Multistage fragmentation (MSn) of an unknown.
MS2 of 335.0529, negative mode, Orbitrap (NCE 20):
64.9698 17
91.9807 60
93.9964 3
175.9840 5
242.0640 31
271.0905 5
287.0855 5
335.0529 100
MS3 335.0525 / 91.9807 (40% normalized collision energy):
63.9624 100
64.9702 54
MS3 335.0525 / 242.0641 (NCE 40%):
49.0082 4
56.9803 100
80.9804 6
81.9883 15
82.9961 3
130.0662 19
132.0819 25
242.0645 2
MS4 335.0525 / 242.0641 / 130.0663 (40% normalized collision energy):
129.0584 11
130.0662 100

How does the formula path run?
C15H15N2O3S2-, minus C14H13NOS gives CH2NO2S-
C15H15N2O3S2-, minus CH3NO2S gives C14H12NOS-, minus C5H4OS gives C9H8N-
Q: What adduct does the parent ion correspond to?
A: [M-H]-
Q: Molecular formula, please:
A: C15H16N2O3S2
Q: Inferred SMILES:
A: C(=O)(c1cc(S(=O)(=O)NC)cs1)N1CCc2cccc(C)c21
